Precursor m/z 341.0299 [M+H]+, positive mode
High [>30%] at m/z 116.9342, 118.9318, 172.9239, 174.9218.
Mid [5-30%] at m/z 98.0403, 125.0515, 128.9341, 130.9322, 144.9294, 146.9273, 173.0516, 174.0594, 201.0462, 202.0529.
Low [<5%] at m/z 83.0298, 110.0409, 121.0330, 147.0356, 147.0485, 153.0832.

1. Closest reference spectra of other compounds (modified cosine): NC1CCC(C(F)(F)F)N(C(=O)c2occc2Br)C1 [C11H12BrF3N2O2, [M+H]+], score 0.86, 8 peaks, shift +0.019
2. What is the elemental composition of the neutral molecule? C14H14BrFN2O2
3. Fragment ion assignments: 201.0462 C11H6FN2O+; 174.0594 C10H7FN2+; 173.0516 C10H6FN2+; 172.9239 C5H2BrO2+; 125.0515 C6H6FN2+; 121.0330 C7H4FN+; 116.9342 C3H2Br+; 110.0409 C6H5FN+
4. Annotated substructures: amide; aniline nitrogen; benzene ring; furan; aryl fluoride; aryl bromide
5. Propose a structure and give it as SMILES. CC(C)Nc1cc(F)ccc1NC(=O)c1occc1Br
6. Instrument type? Bruker timsTOF Pro 2
7. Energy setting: 60 eV
8. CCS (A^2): 164.8
